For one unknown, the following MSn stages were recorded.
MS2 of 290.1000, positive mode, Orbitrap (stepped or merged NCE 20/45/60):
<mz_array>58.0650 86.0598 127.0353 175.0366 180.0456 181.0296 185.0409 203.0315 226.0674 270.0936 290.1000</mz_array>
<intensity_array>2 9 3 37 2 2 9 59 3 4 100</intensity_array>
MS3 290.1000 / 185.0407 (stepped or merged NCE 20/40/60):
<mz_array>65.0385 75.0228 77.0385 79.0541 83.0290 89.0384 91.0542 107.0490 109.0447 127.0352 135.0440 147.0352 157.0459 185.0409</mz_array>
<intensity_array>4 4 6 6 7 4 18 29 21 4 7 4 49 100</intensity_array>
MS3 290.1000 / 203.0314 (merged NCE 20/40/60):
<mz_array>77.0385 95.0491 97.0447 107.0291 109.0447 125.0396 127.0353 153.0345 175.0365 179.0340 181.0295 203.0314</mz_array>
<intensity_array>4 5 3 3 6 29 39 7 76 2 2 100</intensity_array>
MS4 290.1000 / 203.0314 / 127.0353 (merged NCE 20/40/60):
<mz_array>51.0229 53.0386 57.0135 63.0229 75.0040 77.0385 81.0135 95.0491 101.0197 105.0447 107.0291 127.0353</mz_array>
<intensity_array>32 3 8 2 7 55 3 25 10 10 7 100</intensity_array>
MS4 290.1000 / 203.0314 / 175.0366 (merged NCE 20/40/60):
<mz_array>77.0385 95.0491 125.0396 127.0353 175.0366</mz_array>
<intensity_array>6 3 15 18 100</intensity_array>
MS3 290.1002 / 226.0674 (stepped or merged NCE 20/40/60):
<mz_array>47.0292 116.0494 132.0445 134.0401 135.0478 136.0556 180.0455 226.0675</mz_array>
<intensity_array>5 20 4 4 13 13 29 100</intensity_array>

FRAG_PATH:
C13H15F3NO3+, minus C4H8FNO gives C9H7F2O2+
C13H15F3NO3+, minus C4H9NO gives C9H6F3O2+, minus C2HFO2 gives C7H5F2+
C13H15F3NO3+, minus C4H9NO gives C9H6F3O2+, minus CO gives C8H6F3O+
C13H15F3NO3+, minus C2H5FO gives C11H10F2NO2+
- Ion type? [M+H]+
- Elemental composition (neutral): C13H14F3NO3
- Structure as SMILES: O=C(O)c1ccc(CN2CCOCC2)c(C(F)(F)F)c1
